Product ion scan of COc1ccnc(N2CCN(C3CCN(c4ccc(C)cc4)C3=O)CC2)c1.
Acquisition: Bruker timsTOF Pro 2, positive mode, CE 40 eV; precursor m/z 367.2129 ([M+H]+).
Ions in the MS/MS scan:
mz,intensity,formula
108.045,41,C6H6NO+
120.082,77,C8H10N+
151.087,999,C8H11N2O+
174.092,35,C11H12NO+
177.103,223,C10H13N2O+
187.124,31,C12H15N2+
217.134,35,C13H17N2O+
CCS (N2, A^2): 191.0
